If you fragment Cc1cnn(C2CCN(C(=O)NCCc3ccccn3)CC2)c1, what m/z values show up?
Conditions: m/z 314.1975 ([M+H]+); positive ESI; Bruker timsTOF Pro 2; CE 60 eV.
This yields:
#mass, I, annotation
106.066, 100, C7H8N+
78.035, 20, C5H4N+
149.072, 8, C8H9N2O+
93.059, 6, C6H7N+
84.082, 3, C5H10N+
Collision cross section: 179.1
